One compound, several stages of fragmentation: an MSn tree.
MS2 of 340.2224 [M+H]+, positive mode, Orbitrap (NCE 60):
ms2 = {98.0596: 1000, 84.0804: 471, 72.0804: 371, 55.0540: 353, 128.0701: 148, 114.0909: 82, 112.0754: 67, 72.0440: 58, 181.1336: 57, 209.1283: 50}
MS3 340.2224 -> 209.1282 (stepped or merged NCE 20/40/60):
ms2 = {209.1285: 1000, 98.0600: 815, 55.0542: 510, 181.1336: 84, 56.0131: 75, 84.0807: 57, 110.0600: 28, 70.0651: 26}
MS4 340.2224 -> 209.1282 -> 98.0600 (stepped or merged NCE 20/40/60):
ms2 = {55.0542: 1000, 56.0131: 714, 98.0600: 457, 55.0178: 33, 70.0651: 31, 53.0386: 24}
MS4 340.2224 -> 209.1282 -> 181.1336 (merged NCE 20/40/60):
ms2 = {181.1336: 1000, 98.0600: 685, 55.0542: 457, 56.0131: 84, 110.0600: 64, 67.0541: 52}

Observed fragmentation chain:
C17H30N3O4+ -(C6H13NO2)-> C11H17N2O2+ -(C6H9NO)-> C5H8NO+
C17H30N3O4+ -(C6H13NO2)-> C11H17N2O2+ -(CO)-> C10H17N2O+
FORMULA	C17H29N3O4
SMILES	CC(C)N(CCC(=O)O)C(=O)C1CCCN(C(=O)N2CCCC2)C1
